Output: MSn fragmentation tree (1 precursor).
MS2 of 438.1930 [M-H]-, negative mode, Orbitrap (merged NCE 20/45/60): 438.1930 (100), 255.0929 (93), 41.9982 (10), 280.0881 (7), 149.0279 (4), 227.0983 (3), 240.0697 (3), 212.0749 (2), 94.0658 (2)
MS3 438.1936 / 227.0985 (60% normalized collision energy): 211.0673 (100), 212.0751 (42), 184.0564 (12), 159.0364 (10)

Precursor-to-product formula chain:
C23H25FN5O3-, minus C9H13N3O3 gives C14H12FN2-
Formula: C23H26FN5O3
Smiles: Cc1[nH]c(C=C2C(=O)Nc3ccc(F)cc32)c(C)c1C(=O)NC1CCN(C(=O)N(C)C)C1
Name: Vorolanib
